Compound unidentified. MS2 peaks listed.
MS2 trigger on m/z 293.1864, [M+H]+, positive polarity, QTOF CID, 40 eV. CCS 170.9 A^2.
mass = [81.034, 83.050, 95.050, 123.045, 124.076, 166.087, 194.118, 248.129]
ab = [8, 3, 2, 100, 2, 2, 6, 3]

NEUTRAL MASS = 292.1787
PRECURSOR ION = C16H25N2O3+
FRAGMENTS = 194.118 C11H16NO2+; 123.045 C7H7O2+; 81.034 C5H5O+
FORMULA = C16H24N2O3
RDBE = 6
GROUPS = amide; tertiary amine; piperazine; furan
SMILES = CCN1CCN(C(=O)c2cc(C)oc2C)CC12CCOC2
